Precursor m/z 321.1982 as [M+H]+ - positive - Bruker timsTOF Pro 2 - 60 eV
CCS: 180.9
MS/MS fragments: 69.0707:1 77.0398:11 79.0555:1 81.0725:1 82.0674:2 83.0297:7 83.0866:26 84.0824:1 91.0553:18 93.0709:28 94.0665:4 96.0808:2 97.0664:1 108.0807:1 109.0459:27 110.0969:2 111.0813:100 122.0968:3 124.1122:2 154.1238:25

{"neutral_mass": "320.1900", "precursor_ion": "C18H26FN2O2+", "diagnostic_ions": "109.0459 = fluorobenzyl", "formula": "C18H25FN2O2", "rdbe": "7", "smiles": "C(c1ccc(F)cc1)N(C)C(=O)CN1CCC2(CCCOC2)C1"}
